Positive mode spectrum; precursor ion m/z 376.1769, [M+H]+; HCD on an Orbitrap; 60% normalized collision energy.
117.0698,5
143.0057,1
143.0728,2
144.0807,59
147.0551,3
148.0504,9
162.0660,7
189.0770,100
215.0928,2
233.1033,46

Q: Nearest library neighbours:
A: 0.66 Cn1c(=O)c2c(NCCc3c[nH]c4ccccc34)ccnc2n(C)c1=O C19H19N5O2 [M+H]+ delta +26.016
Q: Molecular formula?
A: C21H21N5O2
Q: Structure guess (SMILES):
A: O=c1c2cnc(N3CCOCC3)nc2ccn1CCc1c[nH]c2ccccc12
